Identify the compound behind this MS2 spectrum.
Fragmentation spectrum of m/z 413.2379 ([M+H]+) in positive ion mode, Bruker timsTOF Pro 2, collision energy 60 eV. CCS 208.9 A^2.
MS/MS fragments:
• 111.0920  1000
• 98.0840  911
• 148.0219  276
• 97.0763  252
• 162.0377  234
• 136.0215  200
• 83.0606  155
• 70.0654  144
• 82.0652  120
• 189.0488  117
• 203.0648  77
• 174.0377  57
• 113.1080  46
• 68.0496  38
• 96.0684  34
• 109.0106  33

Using [M+H]+, the arithmetic 413.2379 - 1.0073 gives 412.2306 Da for M.
Mass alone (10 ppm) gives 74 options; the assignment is C23H32N4OS, error +2.3 ppm, RDBE 10.
So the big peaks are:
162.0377 C9H8NS+, loss of C14H25N3O
148.0219 C8H6NS+, loss of C15H27N3O
136.0215 C7H6NS+, loss of C16H27N3O
111.0920 C6H11N2+, loss of C17H22N2OS
98.0840 C5H10N2+, loss of C18H23N2OS
97.0763 C5H9N2+, loss of C18H24N2OS
83.0606 C4H7N2+, loss of C19H26N2OS
82.0652 C5H8N+, loss of C18H25N3OS
70.0654 C4H8N+, loss of C19H25N3OS
Putative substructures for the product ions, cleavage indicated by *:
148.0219 *Cc1nc2ccccc2s1
136.0215 *c1nc2ccccc2s1
111.0920 *CN1CCN(C*)CC1
83.0606 *N1CCN(*)CC1
The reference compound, O=C(CN1CCN(Cc2nc3ccccc3s2)CC1)N1CCCC2CCCCC21, has the formula C23H32N4OS.
